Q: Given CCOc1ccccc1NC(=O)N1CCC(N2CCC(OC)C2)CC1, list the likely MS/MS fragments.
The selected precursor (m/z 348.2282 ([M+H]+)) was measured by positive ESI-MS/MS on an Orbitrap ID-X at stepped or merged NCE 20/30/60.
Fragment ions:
# S > 30 %
84.0804 [C5H10N+]	140.1067 [C8H14NO+]	183.1127 [C9H15N2O2+]	211.1440 [C11H19N2O2+]	348.2277 [C19H30N3O3+]
# M 5–30 %
55.0540 [C4H7+]	56.0492 [C3H6N+]	67.0538 [C5H7+]	102.0910 [C5H12NO+]	108.0804 [C7H10N+]	179.1178 [C10H15N2O+]	185.1073 [C12H13N2+]
# W ≤ 5 %
68.0491 [C4H6N+]	70.0648 [C4H8N+]	112.0754 [C6H10NO+]	151.0862 [C8H11N2O+]
